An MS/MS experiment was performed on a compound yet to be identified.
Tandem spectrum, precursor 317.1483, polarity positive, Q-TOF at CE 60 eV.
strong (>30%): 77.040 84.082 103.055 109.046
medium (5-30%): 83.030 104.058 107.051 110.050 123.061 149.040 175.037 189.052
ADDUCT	[M+H]+
NEUTRAL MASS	316.1399
PRECURSOR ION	C15H20F3N2O2+
FRAGMENTS	189.052 C9H8F3O+; 175.037 C8H6F3O+; 149.040 C9H6FO+; 84.082 C5H10N+
FORMULA	C15H19F3N2O2
RDBE	6
GROUPS	amide; primary amine; benzene ring; pyrrolidine; trifluoromethyl
SMILES	NCC1CCCN1C(=O)CCc1ccccc1OC(F)(F)F
NAME	1-[2-(aminomethyl)pyrrolidin-1-yl]-3-[2-(trifluoromethoxy)phenyl]propan-1-one
